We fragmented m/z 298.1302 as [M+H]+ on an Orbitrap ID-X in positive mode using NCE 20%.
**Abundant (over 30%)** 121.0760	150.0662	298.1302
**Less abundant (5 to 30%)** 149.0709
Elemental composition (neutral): C15H15N5O2. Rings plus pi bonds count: 11. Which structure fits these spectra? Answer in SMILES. COc1ccc(-c2noc(C3CCc4[nH]ncc4C3)n2)cn1.
